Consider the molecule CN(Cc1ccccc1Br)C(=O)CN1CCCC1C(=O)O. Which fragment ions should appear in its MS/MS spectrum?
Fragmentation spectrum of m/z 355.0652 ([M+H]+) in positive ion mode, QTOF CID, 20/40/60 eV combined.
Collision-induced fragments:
mz,intensity
70.066,22
82.066,15
100.076,59
128.071,100
168.966,8
200.008,6
309.060,13
355.066,15
Collision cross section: 171.8
